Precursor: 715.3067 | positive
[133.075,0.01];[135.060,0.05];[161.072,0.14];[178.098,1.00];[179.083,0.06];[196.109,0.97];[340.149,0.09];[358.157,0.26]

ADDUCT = [2M+H]+
FORMULA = C19H20FN3O3
SMILES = O=C(O)c1cn[nH]c1C1CCCCN1C(=O)CC=Cc1cccc(F)c1
NAME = 5-{1-[4-(3-fluorophenyl)but-3-enoyl]piperidin-2-yl}-1H-pyrazole-4-carboxylic acid
INSTRUMENT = Bruker timsTOF Pro 2
COLLISION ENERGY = 60 eV
CCS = 252.0
